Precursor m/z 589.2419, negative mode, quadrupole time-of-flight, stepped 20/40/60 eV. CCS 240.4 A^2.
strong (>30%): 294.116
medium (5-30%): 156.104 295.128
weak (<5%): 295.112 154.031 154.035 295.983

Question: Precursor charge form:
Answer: [2M-H]-
Question: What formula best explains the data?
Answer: C15H21NO3S
Question: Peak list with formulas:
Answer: 294.116 C15H20NO3S-, 156.104 C8H14NO2-
Question: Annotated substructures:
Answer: carboxylic acid; amide; thiophene
Question: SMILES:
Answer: O=C(CCc1ccsc1)NC1CCCCCC1C(=O)O
